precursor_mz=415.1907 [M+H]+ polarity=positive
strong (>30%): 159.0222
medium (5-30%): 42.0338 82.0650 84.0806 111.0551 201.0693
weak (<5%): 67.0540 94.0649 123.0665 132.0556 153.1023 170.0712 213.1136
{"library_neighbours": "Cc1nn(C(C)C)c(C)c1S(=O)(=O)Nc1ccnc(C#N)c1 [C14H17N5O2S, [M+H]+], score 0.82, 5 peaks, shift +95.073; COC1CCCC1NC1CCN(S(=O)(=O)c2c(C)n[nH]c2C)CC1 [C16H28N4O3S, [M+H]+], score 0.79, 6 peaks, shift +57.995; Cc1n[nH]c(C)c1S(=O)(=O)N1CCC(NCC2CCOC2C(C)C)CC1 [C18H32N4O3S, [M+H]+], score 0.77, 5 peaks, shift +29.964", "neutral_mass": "414.1838", "formula": "C20H26N6O2S", "fragments": "201.0693 C8H13N2O2S+; 159.0222 C5H7N2O2S+; 94.0649 C6H8N+; 84.0806 C5H10N+; 82.0650 C5H8N+; 42.0338 C2H4N+", "rdbe": "11", "smiles": "Cc1nn(C(C)C)c(C)c1S(=O)(=O)N1CCC2CN(c3ccc(C#N)cn3)CC21", "instrument": "Orbitrap ID-X", "collision_energy": "60% (normalized)"}
